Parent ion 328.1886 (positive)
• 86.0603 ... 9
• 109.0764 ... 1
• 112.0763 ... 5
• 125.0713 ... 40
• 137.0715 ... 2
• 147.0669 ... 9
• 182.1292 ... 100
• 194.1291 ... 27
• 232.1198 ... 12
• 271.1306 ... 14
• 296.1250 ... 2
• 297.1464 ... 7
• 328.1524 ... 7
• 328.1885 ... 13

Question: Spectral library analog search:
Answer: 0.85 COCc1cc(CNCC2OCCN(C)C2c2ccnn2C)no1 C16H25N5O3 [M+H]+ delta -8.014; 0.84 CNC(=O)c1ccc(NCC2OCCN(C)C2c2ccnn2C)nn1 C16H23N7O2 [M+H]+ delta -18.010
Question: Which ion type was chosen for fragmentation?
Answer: [M+H]+
Question: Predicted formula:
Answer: C16H21N7O
Question: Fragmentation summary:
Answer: 194.1291 C10H16N3O+; 182.1292 C9H16N3O+; 125.0713 C6H9N2O+
Question: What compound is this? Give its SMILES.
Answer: C(Nc1nc(C)cc(C#N)n1)C1OCCN(C)C1c1ccnn1C
Question: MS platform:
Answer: Bruker timsTOF Pro 2
Question: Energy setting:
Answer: 20 eV
Question: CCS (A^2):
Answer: 177.2
